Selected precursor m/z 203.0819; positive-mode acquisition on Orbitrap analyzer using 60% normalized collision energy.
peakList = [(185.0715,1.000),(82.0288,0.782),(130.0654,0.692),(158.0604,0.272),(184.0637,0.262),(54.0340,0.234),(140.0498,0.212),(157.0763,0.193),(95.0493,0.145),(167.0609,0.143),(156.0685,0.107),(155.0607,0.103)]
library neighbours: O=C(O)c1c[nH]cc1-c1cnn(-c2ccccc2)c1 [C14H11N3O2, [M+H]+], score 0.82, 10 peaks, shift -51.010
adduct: [M+H]+
neutral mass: 202.0742
formula: C11H10N2O2
fragments: 185.0715 C11H9N2O+; 184.0637 C11H8N2O+; 167.0609 C11H7N2+; 158.0604 C10H8NO+; 157.0763 C10H9N2+
rdbe: 8
class: Benzodiazines
np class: Alkaloids > Anthranilic acid alkaloids > Quinazoline alkaloids
groups: alcohol, benzene ring, pyrimidine
name: Vasicinone
smiles: O=c1c2ccccc2nc2n1CCC2O
reported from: Justicia adhatoda, Peganum harmala, Peganum nigellastrum and 5 more
